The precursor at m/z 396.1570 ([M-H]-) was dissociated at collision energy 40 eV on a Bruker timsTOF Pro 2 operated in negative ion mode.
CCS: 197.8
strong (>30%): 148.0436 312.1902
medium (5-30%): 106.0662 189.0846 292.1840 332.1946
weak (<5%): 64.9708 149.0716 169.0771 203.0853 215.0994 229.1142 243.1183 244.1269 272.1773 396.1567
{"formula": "C16H26F3N3O3S", "smiles": "O=C(C1CCN(CC(F)(F)F)CC1)N1CC(S(=O)(=O)NC2CCCC2)C1"}
